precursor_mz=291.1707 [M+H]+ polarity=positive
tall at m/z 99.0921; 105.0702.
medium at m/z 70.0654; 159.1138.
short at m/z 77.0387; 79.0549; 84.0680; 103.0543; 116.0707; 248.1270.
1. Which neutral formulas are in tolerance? C9H22N8OS (-1.1 ppm), C16H22N2O3 (+1.3 ppm), C10H23N6O2P (+4.9 ppm), C11H22F4N2O2 (+5.8 ppm), C14H19FN6 (-7.2 ppm); 14 CHNOPSFCl formulas within 10 ppm
2. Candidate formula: C16H22N2O3
3. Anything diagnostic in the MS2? 77.0387 = phenyl
4. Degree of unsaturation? 7
5. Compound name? 3-{4-[2-(2-methylphenyl)acetyl]piperazin-1-yl}propanoic acid
6. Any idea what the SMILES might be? Cc1ccccc1CC(=O)N1CCN(CCC(=O)O)CC1
7. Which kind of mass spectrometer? Bruker timsTOF Pro 2
8. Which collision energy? 40 eV
9. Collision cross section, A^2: 168.7
